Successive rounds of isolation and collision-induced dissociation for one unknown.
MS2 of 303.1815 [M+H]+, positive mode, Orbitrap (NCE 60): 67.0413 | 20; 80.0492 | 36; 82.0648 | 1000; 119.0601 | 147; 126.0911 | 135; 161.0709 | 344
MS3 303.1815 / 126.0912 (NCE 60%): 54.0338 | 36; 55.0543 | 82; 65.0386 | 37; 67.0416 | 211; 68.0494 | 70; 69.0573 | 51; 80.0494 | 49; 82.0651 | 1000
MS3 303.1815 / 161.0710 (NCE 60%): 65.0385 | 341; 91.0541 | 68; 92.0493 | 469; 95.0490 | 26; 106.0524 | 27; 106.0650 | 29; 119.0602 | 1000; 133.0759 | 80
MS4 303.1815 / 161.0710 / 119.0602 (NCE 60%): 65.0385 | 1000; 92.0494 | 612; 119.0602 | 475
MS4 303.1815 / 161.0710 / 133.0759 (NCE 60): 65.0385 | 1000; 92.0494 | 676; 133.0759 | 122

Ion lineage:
C16H23N4O2+, minus C9H11N3O gives C7H12NO+
C16H23N4O2+, minus C7H14N2O gives C9H9N2O+, minus C2H2O gives C7H7N2+
C16H23N4O2+, minus C7H14N2O gives C9H9N2O+, minus CO gives C8H9N2+
1. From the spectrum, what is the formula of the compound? C16H22N4O2
2. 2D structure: O=C(CCC1CCNC1)NCCn1c(=O)[nH]c2ccccc21
